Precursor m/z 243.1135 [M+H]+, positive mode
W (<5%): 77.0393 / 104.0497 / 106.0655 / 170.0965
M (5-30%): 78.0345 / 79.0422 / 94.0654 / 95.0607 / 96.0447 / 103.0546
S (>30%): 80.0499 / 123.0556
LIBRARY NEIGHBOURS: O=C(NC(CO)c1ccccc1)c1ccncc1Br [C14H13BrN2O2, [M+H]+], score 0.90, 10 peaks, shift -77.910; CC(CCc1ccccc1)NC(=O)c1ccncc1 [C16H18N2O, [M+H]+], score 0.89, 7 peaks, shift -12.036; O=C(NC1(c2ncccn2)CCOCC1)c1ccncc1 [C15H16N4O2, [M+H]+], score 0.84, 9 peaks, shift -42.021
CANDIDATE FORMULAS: C14H14N2O2 (+2.9 ppm), C11H18ClF3 (+5.4 ppm), C6H18N4O4S (+5.6 ppm), C9H15ClN6 (+6.4 ppm), C9H14F4N2O (+8.3 ppm); 17 CHNOPSFCl formulas within 10 ppm
FORMULA: C14H14N2O2
FRAGMENTS: 123.0556 C6H7N2O+; 106.0655 C7H8N+; 103.0546 C8H7+; 95.0607 C5H7N2+; 80.0499 C5H6N+; 79.0422 C5H5N+; 78.0345 C5H4N+
SMILES: O=C(NC(CO)c1ccccc1)c1ccncc1
INSTRUMENT: Bruker timsTOF Pro 2
COLLISION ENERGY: 40 eV
CCS: 165.1
